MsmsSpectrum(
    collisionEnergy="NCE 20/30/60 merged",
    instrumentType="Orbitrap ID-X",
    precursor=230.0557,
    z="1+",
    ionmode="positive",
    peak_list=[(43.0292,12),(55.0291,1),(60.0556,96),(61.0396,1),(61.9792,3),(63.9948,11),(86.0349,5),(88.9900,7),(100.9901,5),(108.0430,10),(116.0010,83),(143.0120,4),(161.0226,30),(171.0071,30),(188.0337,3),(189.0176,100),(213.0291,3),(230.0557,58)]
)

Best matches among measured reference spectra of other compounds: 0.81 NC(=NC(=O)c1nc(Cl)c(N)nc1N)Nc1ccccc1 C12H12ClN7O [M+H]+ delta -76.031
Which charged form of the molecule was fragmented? [M+H]+
Neutral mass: 229.0479
Formula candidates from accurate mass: C9H9F2N3S (-0.4 ppm), C8H11ClF3NO (+1.3 ppm), C7H11F3NO2P (+2.1 ppm), C6H8ClN7O (+2.3 ppm), C6H16ClN3S2 (+4.4 ppm); 7 CHNOPSFCl formulas within 5 ppm
Chemical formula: C6H8ClN7O
Class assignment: Pyrazines
Identify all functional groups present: guanidine, aryl chloride
Identified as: Amiloride
Canonical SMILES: NC(N)=NC(=O)c1nc(Cl)c(N)nc1N
